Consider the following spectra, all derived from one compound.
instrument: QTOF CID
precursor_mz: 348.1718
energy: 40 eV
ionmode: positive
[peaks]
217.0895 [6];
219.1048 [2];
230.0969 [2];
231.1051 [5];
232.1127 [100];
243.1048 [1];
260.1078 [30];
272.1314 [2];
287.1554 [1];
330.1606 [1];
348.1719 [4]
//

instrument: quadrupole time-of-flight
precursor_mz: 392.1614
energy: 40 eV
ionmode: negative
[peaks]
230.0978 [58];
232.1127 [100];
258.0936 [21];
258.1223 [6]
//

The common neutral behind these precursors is 347.1645 from 348.1718 as [M+H]+; 347.1632 from 392.1614 as [M+HCOO]-.
- Provide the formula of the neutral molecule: C21H21N3O2
- Major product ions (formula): from the [M+HCOO]- precursor, 258.1223 C14H16N3O2-, 258.0936 C18H12NO-, 232.1127 C17H14N-, 230.0978 C17H12N-
- Suggested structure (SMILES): Cc1c(CC(=O)N(C)CC(N)=O)c(-c2ccccc2)nc2ccccc12
